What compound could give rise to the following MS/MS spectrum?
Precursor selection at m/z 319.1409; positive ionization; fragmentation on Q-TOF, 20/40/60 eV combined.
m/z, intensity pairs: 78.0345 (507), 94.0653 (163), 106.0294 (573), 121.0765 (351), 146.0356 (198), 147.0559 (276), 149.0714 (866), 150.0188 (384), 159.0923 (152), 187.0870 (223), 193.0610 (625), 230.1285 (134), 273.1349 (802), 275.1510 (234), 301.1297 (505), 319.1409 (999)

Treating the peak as [M+H]+ leaves a neutral of 319.1409 - 1.0073 = 318.1336 Da.
Mass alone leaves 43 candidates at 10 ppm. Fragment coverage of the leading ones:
C15H18N4O4 +2.6 ppm, 100%
C10H19ClN8O2 +5.3 ppm, 87%
C9H19N8O3P +5.8 ppm, 97%
Chosen: C15H18N4O4. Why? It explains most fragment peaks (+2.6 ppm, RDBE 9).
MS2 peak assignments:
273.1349 C14H17N4O2+, loss of formic acid (or H2O + CO) (CH2O2)
193.0610 C9H9N2O3+, loss of C6H10N2O
149.0714 C8H9N2O+, loss of C7H10N2O3
106.0294 C6H4NO+, loss of C9H15N3O3
78.0345 C5H4N+, loss of C10H15N3O4
Q: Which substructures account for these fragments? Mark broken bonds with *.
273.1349 *c1cc(C(=O)NC(C)c2nc(C(C)(C)C)no2)ccn1
193.0610 *C(C)NC(=O)c1ccnc(C(=O)O)c1
149.0714 *c1cc(C(=O)NC(*)C)ccn1
78.0345 *c1ccnc(*)c1
Answer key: 4-{[1-(3-tert-butyl-1,2,4-oxadiazol-5-yl)ethyl]carbamoyl}pyridine-2-carboxylic acid (C15H18N4O4); SMILES O=C(O)c1cc(C(=O)NC(C)c2nc(C(C)(C)C)no2)ccn1
FYI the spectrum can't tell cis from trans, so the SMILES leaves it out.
